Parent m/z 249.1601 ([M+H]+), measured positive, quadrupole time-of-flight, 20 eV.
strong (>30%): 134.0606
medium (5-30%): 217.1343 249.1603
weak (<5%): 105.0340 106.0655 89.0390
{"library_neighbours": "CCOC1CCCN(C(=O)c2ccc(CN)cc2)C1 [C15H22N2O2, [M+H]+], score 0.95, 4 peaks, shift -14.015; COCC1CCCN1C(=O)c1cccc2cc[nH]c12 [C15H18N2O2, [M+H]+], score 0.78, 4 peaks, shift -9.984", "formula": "C14H20N2O2", "fragments": "217.1343 C13H17N2O+, 134.0606 C8H8NO+", "rdbe": "6", "smiles": "COCC1CCCN1C(=O)c1ccc(CN)cc1"}
